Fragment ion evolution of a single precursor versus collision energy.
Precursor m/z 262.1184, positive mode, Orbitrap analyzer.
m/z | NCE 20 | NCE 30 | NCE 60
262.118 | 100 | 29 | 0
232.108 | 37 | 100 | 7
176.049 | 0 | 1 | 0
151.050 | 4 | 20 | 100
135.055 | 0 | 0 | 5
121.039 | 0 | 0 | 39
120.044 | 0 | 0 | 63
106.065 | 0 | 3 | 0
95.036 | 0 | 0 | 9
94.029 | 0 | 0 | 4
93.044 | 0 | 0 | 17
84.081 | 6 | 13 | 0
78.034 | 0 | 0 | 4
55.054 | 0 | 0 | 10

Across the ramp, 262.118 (C13H16N3O3+) is the base peak at the low end and 151.050 (C7H7N2O2+) at the high end.
ADDUCT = [M+H]+
FRAGMENTS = 232.108 C12H14N3O2+, 151.050 C7H7N2O2+, 121.039 C6H5N2O+, 120.044 C7H6NO+, 93.044 C5H5N2+, 55.054 C4H7+
FORMULA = C13H15N3O3
SMILES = CCC1(c2nc(-c3ccncc3OC)no2)COC1
NAME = 4-[5-(3-ethyloxetan-3-yl)-1,2,4-oxadiazol-3-yl]-3-methoxypyridine
